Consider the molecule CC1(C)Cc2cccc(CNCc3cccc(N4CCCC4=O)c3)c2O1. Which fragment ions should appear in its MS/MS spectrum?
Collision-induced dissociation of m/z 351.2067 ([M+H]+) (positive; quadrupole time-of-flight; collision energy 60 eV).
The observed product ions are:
Intense (30-100%) at m/z 91.055 [C7H7+] 119.050 [C8H7O+] 161.097 [C11H13O+].
Moderate (5-30%) at m/z 105.070 [C8H9+] 128.063 [C10H8+] 133.065 [C9H9O+] 133.102 [C10H13+] 146.073 [C10H10O+].
Faint (0-5%) at m/z 77.039 [C6H5+] 79.055 [C6H7+] 103.055 [C8H7+] 115.054 [C9H7+] 117.071 [C9H9+] 121.066 [C8H9O+] 131.050 [C9H7O+] 143.087 [C11H11+].
CCS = 188.8
